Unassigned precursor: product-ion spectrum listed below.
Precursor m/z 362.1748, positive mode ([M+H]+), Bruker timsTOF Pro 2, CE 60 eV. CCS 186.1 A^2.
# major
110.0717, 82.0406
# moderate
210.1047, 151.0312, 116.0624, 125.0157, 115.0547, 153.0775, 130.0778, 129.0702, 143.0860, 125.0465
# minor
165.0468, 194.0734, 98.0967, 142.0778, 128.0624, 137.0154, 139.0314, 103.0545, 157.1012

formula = C18H24ClN5O
smiles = CCn1ncnc1CNC(=O)N1CCC(C)(c2cccc(Cl)c2)CC1
